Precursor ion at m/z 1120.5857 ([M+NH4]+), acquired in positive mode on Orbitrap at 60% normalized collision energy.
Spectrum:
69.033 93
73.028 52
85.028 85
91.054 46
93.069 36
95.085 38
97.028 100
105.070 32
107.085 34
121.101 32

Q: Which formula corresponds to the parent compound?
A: C54H86O23
Q: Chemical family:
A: Triterpenoids
Q: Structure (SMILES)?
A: C=C(C)C(C)C1OC23CC4(CO2)C(CCC2C5(C)CCC(OC6OCC(O)C(OC7OC(CO)C(O)C(OC8OCC(O)C(O)C8O)C7O)C6OC6OC(CO)C(O)C6O)C(C)(C)C5CCC24C)C3C(C)(O)C1OC(C)=O
